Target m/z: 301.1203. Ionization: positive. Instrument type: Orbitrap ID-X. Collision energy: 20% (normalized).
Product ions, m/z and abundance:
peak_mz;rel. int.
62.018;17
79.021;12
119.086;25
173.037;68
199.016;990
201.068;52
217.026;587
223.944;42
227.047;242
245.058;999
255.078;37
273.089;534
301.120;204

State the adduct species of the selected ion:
[M+H]+
Name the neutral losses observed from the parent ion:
C2H4 (ethylene) to 273.089; C2H6O (ethanol) to 255.078
Formula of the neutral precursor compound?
C14H21O5P
Elucidated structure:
CCOC(=O)c1ccc(CP(=O)(OCC)OCC)cc1
